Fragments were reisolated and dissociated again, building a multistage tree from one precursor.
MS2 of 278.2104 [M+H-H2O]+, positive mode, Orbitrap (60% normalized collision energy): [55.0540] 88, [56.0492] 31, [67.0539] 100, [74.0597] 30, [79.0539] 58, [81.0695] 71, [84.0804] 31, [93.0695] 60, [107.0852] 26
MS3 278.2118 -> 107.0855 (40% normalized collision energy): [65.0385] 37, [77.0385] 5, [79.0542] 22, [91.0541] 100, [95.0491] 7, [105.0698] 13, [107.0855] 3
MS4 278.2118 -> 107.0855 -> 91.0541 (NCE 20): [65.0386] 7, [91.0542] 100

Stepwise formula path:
C17H28NO2+ -(C9H17NO2)-> C8H11+ -(CH4)-> C7H7+
What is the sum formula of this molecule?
C17H29NO3
Resolved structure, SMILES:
CC(O)(CC(=O)NC1CCOC2(CCCCC2)C1)C1CC1
